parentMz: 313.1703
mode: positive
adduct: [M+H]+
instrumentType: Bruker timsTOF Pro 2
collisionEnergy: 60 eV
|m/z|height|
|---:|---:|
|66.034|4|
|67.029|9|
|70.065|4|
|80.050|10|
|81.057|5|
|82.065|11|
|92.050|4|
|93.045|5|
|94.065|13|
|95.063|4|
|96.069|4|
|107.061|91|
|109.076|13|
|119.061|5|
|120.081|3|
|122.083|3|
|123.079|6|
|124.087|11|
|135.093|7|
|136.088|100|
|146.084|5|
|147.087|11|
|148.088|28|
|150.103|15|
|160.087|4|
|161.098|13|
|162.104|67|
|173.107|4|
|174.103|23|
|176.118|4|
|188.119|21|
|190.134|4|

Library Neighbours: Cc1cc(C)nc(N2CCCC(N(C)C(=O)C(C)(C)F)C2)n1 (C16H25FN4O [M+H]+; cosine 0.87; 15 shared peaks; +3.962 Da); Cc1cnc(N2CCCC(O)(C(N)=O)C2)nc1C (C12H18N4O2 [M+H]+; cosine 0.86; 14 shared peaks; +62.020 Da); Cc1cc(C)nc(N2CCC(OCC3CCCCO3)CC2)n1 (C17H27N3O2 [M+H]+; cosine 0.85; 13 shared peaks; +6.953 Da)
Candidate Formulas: C14H24N4O2S (+3.3 ppm), C16H22F2N2O2 (-6.1 ppm), C11H20N8O3 (-9.0 ppm); 29 CHNOPSFCl formulas within 10 ppm
Formula: C14H24N4O2S
Smiles: CCS(=O)(=O)N(C)C1CCN(c2nc(C)cc(C)n2)CC1
